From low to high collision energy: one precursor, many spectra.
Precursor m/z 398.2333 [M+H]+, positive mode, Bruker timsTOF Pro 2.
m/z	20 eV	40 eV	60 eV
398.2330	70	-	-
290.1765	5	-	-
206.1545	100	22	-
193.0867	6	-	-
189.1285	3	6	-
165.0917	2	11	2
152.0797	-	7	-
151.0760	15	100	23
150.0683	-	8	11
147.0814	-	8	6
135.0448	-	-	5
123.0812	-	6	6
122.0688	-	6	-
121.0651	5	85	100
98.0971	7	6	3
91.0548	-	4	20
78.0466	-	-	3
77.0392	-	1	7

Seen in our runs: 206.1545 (C13H20NO+) tops the low-energy scan, 121.0651 (C8H9O+) tops the high-energy scan.
- Which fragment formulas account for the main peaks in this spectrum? 206.1545 C13H20NO+, 165.0917 C10H13O2+, 151.0760 C9H11O2+, 150.0683 C9H10O2+, 121.0651 C8H9O+, 91.0548 C7H7+
- Best-fit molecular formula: C24H31NO4
- Give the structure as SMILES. COc1ccc(C2CCCCCN2C(=O)CCc2cc(OC)ccc2OC)cc1
